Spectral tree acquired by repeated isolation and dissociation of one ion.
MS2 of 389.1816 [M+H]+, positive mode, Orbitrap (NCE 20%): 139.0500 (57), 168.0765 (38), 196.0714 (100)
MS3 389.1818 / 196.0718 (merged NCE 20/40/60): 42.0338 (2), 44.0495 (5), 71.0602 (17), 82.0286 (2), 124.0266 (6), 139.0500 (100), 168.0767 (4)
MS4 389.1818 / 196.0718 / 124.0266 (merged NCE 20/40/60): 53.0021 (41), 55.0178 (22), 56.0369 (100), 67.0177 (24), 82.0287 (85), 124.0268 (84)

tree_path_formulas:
C19H25N4O5+, minus C11H15NO2 gives C8H10N3O3+, minus C3H6NO gives C5H4N2O2+
1. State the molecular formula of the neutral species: C19H24N4O5
2. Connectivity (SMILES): CCCCOC(=O)c1ccc(NC(=O)CNC(=O)c2cn(C)nc2OC)cc1
